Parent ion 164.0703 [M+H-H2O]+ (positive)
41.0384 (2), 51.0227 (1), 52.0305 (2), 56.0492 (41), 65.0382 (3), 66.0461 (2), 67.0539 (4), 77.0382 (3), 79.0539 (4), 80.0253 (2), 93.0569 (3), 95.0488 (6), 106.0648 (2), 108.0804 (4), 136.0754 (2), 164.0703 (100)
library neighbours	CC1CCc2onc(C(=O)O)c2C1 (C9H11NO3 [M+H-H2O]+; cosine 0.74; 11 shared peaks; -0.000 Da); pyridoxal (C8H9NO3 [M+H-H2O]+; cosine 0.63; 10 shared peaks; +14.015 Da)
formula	C9H11NO3
fragments	108.0804 C7H10N+; 93.0569 C6H7N+
smiles	Cc1cc(C)n(C)c(=O)c1C(=O)O
instrument	Orbitrap ID-X
collision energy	merged NCE 15/20/45/60
